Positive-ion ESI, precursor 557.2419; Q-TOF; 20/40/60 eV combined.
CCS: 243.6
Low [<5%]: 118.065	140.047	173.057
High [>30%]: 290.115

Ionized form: [2M+Na]+. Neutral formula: C17H17NO2. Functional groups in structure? ester, benzene ring, pyridine. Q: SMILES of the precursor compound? CCc1ccc(C(=O)OC2CCc3cccnc32)cc1. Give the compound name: 5H,6H,7H-cyclopenta[b]pyridin-7-yl 4-ethylbenzoate.
